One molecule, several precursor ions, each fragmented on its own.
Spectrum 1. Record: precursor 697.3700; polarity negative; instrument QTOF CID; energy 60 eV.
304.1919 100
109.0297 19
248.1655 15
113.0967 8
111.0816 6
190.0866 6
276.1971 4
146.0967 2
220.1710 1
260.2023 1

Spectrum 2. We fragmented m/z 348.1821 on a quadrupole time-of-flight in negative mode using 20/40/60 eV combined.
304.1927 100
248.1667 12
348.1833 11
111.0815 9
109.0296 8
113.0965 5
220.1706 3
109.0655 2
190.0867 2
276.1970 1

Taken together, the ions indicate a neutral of 349.1886 from 697.3700 as [2M-H]-; 349.1894 from 348.1821 as [M-H]-.
Q: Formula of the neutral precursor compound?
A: C19H27NO5
Q: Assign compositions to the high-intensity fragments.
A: from the [2M-H]- precursor, 304.1919 C18H26NO3-; 248.1655 C15H22NO2-; 113.0967 C7H13O-; 111.0816 C7H11O-; 109.0297 C6H5O2-
Q: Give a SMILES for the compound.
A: Cc1cc(C(=O)N2CCC(OC3CCC(C)CC3)CC2)oc1C(=O)O
